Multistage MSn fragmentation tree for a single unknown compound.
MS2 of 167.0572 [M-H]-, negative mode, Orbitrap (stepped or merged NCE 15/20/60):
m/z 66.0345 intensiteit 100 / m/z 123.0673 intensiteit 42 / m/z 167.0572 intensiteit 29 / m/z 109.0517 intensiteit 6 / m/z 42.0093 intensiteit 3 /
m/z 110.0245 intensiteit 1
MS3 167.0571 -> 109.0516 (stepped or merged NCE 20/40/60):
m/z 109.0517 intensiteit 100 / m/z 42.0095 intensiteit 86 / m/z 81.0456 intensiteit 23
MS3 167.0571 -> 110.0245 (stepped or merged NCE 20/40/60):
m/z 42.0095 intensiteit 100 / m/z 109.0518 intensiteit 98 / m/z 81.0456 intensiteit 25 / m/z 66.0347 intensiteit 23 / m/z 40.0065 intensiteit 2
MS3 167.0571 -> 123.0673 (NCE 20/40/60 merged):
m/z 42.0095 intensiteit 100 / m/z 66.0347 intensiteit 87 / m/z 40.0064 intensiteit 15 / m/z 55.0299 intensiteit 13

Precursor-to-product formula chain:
C6H7N4O2- -(C2H2O2)-> C4H5N4-
C6H7N4O2- -(CH3N3)-> C5H4NO2-
C6H7N4O2- -(CO2)-> C5H7N4-
Formula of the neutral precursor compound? C6H8N4O2
2D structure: O=C(O)Cn1nnnc1C1CC1
